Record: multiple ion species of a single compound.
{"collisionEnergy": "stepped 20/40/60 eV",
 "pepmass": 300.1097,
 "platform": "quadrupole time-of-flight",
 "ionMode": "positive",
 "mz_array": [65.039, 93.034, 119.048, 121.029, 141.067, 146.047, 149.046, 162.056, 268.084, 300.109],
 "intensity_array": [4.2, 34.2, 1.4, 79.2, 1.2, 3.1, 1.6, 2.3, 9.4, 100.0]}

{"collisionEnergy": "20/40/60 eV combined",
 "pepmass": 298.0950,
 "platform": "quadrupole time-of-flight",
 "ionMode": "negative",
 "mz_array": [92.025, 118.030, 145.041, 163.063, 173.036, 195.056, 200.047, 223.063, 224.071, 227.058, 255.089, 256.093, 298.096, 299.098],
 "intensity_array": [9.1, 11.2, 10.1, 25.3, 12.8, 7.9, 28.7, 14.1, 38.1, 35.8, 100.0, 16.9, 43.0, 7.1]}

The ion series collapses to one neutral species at 299.1024 from 300.1097 as [M+H]+, 299.1023 from 298.0950 as [M-H]-.
{"formula": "C14H13N5O3", "fragments": "from the [M+H]+ precursor, 268.084 C13H10N5O2+, 146.047 C6H4N5+, 93.034 C6H5O+, 65.039 C5H5+", "smiles": "COCc1ncc(-c2noc(-c3cccc(O)c3)n2)c(N)n1"}
